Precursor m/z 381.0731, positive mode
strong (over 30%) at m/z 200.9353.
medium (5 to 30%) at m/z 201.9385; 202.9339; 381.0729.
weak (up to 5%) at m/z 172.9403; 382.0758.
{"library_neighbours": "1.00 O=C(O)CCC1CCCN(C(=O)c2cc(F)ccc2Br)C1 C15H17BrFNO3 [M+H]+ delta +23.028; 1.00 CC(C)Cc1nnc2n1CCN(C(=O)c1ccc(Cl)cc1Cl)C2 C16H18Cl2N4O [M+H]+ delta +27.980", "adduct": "[M+H]+", "neutral_mass": "380.0648", "formula": "C16H18BrFN4O", "fragments": "200.9353 C7H3BrFO+; 172.9403 C6H3BrF+", "smiles": "CC(C)Cc1nnc2n1CCN(C(=O)c1ccc(F)cc1Br)C2", "instrument": "Bruker timsTOF Pro 2", "collision_energy": "40 eV", "ccs": "177.6"}
